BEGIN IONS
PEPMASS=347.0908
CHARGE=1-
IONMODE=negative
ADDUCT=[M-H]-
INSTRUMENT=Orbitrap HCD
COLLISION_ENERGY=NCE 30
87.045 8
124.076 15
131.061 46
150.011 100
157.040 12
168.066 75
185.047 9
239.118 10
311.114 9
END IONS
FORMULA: C16H17ClN4O3
SMILES: O=C(NC1CCC(C(=O)O)CC1)c1cnnn1-c1ccccc1Cl
